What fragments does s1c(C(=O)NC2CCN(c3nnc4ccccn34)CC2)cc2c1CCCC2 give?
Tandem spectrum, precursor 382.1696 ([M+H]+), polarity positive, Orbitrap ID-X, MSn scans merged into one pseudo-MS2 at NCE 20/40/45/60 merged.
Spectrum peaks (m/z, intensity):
165.0368 (100) 382.1692 (41) 147.0664 (14) 244.1193 (13) 97.0105 (10)
91.0541 (10) 77.0385 (8) 93.0446 (8) 201.1134 (7) 137.0418 (7)
93.0697 (6) 109.0105 (6)
